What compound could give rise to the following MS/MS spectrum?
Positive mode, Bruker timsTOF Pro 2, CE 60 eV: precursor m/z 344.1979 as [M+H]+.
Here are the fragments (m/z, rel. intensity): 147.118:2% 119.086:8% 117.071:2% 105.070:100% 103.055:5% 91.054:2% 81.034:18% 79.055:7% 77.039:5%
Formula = C19H25N3O3
Smiles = o1cccc1CNC(=O)NCC(=O)NCC(C)(C)c1cccc(C)c1
Name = 2-({[(furan-2-yl)methyl]carbamoyl}amino)-N-[2-methyl-2-(3-methylphenyl)propyl]acetamide
